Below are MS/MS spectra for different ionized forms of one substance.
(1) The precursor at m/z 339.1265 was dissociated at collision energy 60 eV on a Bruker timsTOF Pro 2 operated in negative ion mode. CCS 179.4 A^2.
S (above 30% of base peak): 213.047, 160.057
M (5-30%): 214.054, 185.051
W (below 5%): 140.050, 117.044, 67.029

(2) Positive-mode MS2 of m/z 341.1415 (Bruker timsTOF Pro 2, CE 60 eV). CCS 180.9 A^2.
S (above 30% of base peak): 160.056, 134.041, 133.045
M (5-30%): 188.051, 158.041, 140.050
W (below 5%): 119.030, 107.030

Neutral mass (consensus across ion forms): 340.1338 from 339.1265 as [M-H]-, 340.1342 from 341.1415 as [M+H]+
formula	C18H17FN4O2
fragments	from the [M+H]+ precursor, 188.051 C11H7FNO+; 160.056 C10H7FN+; 158.041 C10H5FN+
smiles	Cc1nc2cc(F)ccc2cc1C(=O)NC1CC(O)C1n1cccn1
name	7-fluoro-N-[(1S,2R,3R)-3-hydroxy-2-(1H-pyrazol-1-yl)cyclobutyl]-2-methylquinoline-3-carboxamide
